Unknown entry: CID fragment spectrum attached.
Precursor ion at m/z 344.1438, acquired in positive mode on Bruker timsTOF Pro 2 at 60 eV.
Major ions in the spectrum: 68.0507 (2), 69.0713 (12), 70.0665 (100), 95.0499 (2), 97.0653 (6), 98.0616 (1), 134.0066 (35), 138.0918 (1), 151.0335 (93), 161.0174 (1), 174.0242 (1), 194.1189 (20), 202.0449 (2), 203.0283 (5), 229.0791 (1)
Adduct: [M+H]+
Formula: C18H21N3O2S
Smiles: C1(C(=O)Nc2nccc3sccc23)CCCN1C(=O)C1CCCC1
